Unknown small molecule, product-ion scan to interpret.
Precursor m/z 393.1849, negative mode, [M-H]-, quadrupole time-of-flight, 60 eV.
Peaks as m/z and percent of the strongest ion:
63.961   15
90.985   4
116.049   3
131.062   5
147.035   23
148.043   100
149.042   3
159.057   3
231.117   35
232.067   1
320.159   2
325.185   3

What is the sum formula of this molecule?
C20H30N2O4S
What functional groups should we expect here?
amide, methoxy, sulfonamide, benzene ring, piperidine
Identity:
N-cyclopentyl-1-{2-[3-(methoxymethyl)phenyl]acetyl}piperidine-3-sulfonamide
Q: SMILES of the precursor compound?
N1(C(=O)Cc2cccc(COC)c2)CCCC(S(=O)(=O)NC2CCCC2)C1
